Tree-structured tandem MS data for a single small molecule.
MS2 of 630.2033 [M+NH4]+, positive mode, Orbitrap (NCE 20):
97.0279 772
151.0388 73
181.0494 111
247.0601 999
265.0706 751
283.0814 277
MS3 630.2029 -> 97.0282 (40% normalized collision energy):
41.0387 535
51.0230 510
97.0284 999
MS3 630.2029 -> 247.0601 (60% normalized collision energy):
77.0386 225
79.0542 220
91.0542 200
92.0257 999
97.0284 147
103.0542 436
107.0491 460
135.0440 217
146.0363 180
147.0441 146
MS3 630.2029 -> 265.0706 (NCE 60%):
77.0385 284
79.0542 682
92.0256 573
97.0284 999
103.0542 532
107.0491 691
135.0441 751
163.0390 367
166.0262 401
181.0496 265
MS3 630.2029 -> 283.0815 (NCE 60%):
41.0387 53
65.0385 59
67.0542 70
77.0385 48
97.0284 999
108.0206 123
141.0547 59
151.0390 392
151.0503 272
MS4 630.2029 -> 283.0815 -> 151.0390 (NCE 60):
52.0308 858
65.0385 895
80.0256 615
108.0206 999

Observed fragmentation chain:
C27H36NO16+ -(C22H31NO14)-> C5H5O2+
C27H36NO16+ -(C14H25NO11)-> C13H11O5+
C27H36NO16+ -(C14H23NO10)-> C13H13O6+
C27H36NO16+ -(C14H21NO9)-> C13H15O7+ -(C5H8O4)-> C8H7O3+
Predicted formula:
C27H32O16
Into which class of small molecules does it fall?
Tannins / Hydrolyzable tannins
Canonical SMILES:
COc1cc(C(=O)OCC2(O)COC(OC3C(Oc4ccc(C(=O)O)cc4OC)OC(CO)C(O)C3O)C2O)ccc1O
